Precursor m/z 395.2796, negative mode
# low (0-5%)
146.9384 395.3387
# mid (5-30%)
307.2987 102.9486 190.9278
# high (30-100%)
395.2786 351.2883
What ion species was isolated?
[M-H]-
What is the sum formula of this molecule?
C23H40O5
Top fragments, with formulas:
351.2883 C22H39O3-, 307.2987 C21H39O-
What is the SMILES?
CCC(C)CC(C)CC(CO)CC(C)C=C(C)C=C(CC(C)C(=O)O)C(=O)O
What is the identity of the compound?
Radiclonic acid
Which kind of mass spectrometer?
Orbitrap ID-X
Energy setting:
NCE 20/30/45/60 merged
